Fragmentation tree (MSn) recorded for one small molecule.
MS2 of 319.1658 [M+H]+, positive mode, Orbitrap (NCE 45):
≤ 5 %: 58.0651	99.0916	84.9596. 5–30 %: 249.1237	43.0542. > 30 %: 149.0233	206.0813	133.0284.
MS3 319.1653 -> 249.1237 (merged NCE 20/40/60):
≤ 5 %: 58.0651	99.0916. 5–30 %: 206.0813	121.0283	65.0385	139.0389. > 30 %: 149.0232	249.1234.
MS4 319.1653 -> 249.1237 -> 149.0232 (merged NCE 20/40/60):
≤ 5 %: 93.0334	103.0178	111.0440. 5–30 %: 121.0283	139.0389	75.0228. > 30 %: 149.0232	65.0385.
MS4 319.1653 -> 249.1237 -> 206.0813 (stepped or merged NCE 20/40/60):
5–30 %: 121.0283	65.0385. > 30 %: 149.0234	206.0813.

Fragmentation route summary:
C17H23N2O4+ -(C4H6O)-> C13H17N2O3+ -(C5H12N2)-> C8H5O3+
C17H23N2O4+ -(C4H6O)-> C13H17N2O3+ -(C2H5N)-> C11H12NO3+
{"formula": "C17H22N2O4", "smiles": "C(C)(C)C(=O)N1CCCN(C(=O)c2cccc(C(=O)O)c2)CC1"}
